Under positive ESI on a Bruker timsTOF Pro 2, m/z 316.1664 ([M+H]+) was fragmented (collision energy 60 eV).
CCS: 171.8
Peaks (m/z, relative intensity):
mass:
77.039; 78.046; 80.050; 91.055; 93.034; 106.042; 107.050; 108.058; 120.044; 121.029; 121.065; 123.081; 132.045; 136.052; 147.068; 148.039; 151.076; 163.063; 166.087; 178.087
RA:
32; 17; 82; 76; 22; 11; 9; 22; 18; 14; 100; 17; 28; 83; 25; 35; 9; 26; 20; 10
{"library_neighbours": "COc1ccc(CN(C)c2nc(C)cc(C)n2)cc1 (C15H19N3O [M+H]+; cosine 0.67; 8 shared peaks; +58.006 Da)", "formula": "C17H21N3O3", "precursor_ion": "C17H22N3O3+", "fragments": "163.063 C9H9NO2+, 148.039 C8H6NO2+, 147.068 C9H9NO+, 132.045 C8H6NO+, 121.065 C8H9O+, 91.055 C7H7+, 80.050 C5H6N+, 77.039 C6H5+", "diagnostic_ions": "77.039 = phenyl", "smiles": "c1c[nH]c(CNC2CCN(c3cc(OC)cc(OC)c3)C2=O)c1", "name": "1-(3,5-dimethoxyphenyl)-3-{[(1H-pyrrol-2-yl)methyl]amino}pyrrolidin-2-one"}
